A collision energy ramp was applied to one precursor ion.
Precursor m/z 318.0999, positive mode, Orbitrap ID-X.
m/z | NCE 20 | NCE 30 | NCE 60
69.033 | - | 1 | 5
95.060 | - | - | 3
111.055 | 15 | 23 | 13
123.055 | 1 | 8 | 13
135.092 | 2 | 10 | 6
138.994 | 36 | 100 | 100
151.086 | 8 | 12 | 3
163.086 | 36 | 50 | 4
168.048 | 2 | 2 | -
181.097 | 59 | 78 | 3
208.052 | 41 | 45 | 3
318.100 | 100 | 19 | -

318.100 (C16H17ClN3O2+) rules the low-energy spectrum, and 138.994 (C7H4ClO+) rules the high-energy one.
Adduct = [M+H]+
Formula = C16H16ClN3O2
Smiles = Cc1ccc(=O)n(CC2CN(C(=O)c3ccccc3Cl)C2)n1
